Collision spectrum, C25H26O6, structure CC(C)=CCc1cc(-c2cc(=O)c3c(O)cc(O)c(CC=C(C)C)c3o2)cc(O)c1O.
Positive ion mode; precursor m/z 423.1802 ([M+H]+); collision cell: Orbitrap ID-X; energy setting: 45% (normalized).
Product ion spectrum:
311.055:100 367.117:60 423.180:4
